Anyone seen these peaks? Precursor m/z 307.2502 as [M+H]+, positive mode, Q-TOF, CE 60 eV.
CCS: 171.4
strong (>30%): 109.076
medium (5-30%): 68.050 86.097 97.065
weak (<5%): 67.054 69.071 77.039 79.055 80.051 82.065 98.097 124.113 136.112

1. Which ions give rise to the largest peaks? 109.076 C6H9N2+; 97.065 C6H9O+; 86.097 C5H12N+; 68.050 C4H6N+
2. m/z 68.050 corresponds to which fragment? C4H6N+
3. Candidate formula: C17H30N4O
4. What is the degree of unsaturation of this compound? 5
5. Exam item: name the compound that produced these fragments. [(3,5-dimethyl-1H-pyrazol-4-yl)methyl]({[4-(piperidin-1-yl)oxan-4-yl]methyl})amine
6. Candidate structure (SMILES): Cc1n[nH]c(C)c1CNCC1(N2CCCCC2)CCOCC1
